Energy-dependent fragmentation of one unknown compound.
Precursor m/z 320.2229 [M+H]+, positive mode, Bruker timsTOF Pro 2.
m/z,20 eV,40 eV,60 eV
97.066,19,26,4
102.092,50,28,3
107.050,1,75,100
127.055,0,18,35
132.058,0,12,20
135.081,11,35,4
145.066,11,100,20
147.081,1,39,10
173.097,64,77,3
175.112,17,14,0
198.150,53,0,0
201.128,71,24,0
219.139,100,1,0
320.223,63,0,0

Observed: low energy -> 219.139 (C14H19O2+) base peak; high energy -> 107.050 (C7H7O+) base peak.
Q: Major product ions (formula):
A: 219.139 C14H19O2+, 201.128 C14H17O+, 198.150 C11H20NO2+, 175.112 C12H15O+, 173.097 C12H13O+, 147.081 C10H11O+, 145.066 C10H9O+, 135.081 C9H11O+
Q: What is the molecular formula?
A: C19H29NO3
Q: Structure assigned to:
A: N-{[4-(4-ethoxyphenyl)oxan-4-yl]methyl}-3-methylbutanamide
Q: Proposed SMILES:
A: C(C)(C)CC(=O)NCC1(c2ccc(OCC)cc2)CCOCC1
